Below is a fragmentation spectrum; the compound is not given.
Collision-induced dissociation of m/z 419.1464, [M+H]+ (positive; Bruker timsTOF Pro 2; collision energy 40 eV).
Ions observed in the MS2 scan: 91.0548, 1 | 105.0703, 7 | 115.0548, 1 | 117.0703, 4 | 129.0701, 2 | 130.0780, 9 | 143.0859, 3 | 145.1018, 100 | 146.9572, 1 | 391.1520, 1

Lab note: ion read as [M+H]+, so M = 419.1464 - 1.0073 = 418.1391 Da.
Filtering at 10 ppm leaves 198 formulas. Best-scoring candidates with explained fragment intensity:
C12H20FN10O4P +0.1 ppm, 100%
C20H26Cl2F2N2O +0.2 ppm, 100%
C14H23F4N4O4P -0.4 ppm, 100%
C17H23FN2O9 +0.9 ppm, 100%
C21H26N2O3S2 +1.5 ppm, 100%
The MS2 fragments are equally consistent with C21H26N2O3S2 and with C17H23FN2O9; C21H26N2O3S2 is the formula (+1.5 ppm, RDBE 10).
Candidate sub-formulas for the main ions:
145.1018 C11H13+, loss of C10H14N2O3S2
130.0780 C10H10+, loss of C11H17N2O3S2
117.0703 C9H9+, loss of C12H18N2O3S2
105.0703 C8H9+, loss of C13H18N2O3S2
Substructure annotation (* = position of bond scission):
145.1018 *C1(c2cc(C)cc(C)c2)CC1
105.0703 *c1cc(C)cc(C)c1
The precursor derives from N-{1-[1-(3,5-dimethylphenyl)cyclopropanecarbonyl]piperidin-4-yl}thiophene-2-sulfonamide (C21H26N2O3S2), SMILES Cc1cc(C)cc(C2(C(=O)N3CCC(NS(=O)(=O)c4cccs4)CC3)CC2)c1.
